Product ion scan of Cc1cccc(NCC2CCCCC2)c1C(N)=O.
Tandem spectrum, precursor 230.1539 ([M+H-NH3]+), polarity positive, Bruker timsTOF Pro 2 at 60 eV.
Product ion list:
mid (5-30%): 65.0389; 67.0548; 79.0554; 89.0392; 93.0580; 103.0549; 106.0664; 117.0579; 118.0653; 120.0811; 130.0657; 133.0529; 143.0738; 144.0810; 154.0660; 167.0731; 168.0815
high (above 30% of base peak): 77.0397; 91.0549; 104.0503
Ion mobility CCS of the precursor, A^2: 160.5
